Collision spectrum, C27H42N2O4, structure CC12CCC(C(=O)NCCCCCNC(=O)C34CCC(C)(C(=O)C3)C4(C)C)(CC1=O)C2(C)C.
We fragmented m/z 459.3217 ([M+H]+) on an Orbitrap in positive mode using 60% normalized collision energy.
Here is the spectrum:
57.0696   2
67.0538   7
81.0694   41
86.0960   5
95.0850   5
123.1163   100
179.1062   3
